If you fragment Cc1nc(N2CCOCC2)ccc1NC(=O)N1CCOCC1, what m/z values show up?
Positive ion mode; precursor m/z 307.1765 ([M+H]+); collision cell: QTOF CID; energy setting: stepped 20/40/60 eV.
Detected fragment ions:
105.045:12[C6H5N2+] 133.040:16[C7H5N2O+] 174.067:7[C9H8N3O+] 176.083:54[C9H10N3O+] 220.109:100[C11H14N3O2+] 307.177:42[C15H23N4O3+]
